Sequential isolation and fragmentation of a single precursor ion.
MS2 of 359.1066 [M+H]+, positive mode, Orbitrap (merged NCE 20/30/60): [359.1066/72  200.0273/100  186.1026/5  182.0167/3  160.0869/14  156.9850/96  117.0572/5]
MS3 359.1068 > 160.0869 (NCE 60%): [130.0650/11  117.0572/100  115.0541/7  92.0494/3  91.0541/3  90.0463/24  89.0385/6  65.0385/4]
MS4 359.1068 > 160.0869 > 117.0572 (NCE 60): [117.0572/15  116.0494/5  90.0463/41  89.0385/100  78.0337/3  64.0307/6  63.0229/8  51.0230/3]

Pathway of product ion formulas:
C18H17ClFN4O+ -(C9H7ClFNO)-> C9H10N3+ -(CH3N2)-> C8H7N+
{"formula": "C18H16ClFN4O", "smiles": "Cc1cc(-c2cccnc2)nn1CCNC(=O)c1c(F)cccc1Cl"}
